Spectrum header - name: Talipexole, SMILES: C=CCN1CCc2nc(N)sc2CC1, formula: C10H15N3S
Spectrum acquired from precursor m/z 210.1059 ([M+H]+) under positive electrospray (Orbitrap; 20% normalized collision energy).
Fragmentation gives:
84.081 54 (C5H10N+)
127.032 5 (C5H7N2S+)
141.048 8 (C6H9N2S+)
142.056 5 (C6H10N2S+)
153.048 11 (C7H9N2S+)
168.059 8 (C7H10N3S+)
168.084 4
210.106 100 (C10H16N3S+)
